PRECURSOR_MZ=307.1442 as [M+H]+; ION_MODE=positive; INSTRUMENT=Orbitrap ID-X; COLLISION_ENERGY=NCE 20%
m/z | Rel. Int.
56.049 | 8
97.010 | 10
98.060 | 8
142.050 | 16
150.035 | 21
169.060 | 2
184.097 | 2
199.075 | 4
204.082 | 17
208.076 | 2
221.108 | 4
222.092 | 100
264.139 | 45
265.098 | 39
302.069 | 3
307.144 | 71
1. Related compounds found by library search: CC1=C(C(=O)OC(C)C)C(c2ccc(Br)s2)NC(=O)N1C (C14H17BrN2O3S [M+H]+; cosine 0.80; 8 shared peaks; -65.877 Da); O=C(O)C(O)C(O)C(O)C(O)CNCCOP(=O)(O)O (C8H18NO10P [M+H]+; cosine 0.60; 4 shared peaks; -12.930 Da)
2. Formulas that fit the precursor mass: C12H18N8S (-1.9 ppm), C11H22N4O4S (+2.4 ppm), C14H19ClN6 (+3.1 ppm), C16H19FN2O3 (-3.4 ppm), C8H21ClF2N6O2 (-4.4 ppm); 17 CHNOPSFCl formulas within 5 ppm
3. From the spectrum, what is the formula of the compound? C16H19FN2O3
4. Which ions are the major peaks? 265.098 C13H14FN2O3+; 264.139 C15H19FNO2+; 222.092 C12H13FNO2+; 204.082 C12H11FNO+; 199.075 C13H11O2+; 150.035 C8H5FNO+; 142.050 C6H8NO3+; 98.060 C5H8NO+
5. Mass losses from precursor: C3H6 (propene) to 265.098, CHNO (isocyanic acid) to 264.139
6. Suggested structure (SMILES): CC1=C(C(=O)OC(C)C)C(c2ccccc2F)NC(=O)N1C
